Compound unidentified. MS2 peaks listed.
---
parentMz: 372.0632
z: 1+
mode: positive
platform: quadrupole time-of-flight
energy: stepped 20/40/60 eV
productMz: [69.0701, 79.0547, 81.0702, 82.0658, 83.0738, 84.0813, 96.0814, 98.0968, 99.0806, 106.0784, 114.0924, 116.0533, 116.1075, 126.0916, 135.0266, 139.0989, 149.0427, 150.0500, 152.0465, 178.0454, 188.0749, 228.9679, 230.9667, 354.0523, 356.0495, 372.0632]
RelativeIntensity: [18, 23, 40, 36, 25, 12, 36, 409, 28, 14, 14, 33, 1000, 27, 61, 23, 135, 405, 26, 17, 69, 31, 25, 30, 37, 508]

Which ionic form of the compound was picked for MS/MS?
[M+H]+
Mass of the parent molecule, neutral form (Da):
371.0555
Neutral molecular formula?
C16H22BrNO2S
Tentative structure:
Cc1cc(SCC(=O)N2CCC(C)C2CO)c(C)cc1Br
So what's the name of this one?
2-[(4-bromo-2,5-dimethylphenyl)sulfanyl]-1-[2-(hydroxymethyl)-3-methylpyrrolidin-1-yl]ethan-1-one
